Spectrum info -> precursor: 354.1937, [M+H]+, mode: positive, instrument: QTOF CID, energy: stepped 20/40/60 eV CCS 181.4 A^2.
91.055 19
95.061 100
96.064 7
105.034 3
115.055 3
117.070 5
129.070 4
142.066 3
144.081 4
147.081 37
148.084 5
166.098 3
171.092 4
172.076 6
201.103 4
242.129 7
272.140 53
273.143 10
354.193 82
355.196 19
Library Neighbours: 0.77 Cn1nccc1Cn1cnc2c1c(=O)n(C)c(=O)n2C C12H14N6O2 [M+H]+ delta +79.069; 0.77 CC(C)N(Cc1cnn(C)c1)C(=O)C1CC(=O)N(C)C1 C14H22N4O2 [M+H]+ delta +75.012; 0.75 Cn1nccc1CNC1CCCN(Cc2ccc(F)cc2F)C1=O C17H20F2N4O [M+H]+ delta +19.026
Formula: C19H23N5O2
Fragments: 272.140 C15H18N3O2+, 147.081 C10H11O+, 95.061 C5H7N2+
Smiles: CCn1c(C2OCCC2c2ccccc2)nn(Cc2ccnn2C)c1=O
